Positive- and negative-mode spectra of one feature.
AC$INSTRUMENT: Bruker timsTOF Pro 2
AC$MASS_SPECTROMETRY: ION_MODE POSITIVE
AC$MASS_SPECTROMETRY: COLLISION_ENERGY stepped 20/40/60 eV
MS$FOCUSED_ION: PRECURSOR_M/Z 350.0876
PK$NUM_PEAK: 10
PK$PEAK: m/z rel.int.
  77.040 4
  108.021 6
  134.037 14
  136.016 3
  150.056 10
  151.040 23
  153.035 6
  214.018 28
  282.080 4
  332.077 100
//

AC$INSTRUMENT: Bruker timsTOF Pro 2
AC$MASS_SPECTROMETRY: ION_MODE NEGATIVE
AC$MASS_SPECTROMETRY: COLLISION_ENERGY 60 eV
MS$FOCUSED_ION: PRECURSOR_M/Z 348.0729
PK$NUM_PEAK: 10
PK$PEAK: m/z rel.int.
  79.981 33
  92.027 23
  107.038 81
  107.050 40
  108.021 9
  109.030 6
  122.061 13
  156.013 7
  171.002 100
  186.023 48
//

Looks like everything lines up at 349.0803 from 350.0876 as [M+H]+, 349.0802 from 348.0729 as [M-H]- neutral.
So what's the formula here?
C14H17F2NO5S
Main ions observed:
from the [M-H]- precursor, 186.023 C7H8NO3S-, 108.021 C6H4O2-, 107.050 C7H7O-, 92.027 C6H4O-, 79.981 H2NO2S-
Tentative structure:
COc1cc(S(=O)(=O)NCC2C(C)(C)C2(F)F)ccc1C(=O)O
